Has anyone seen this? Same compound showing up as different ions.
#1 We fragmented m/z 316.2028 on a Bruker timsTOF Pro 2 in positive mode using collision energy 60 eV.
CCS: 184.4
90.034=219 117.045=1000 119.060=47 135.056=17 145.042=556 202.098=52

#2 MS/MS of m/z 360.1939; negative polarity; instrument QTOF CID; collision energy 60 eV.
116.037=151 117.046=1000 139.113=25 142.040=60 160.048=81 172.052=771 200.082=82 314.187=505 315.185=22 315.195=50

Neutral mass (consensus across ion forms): 315.1955 from 316.2028 as [M+H]+, 315.1957 from 360.1939 as [M+HCOO]-
Top-ranked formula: C18H25N3O2. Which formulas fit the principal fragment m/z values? from the [M+H]+ precursor, 202.098 C11H12N3O+; 145.042 C8H5N2O+; 119.060 C7H7N2+; 117.045 C7H5N2+. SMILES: O=C(NCC(CO)CC1CCCCC1)c1ccc2[nH]cnc2c1.
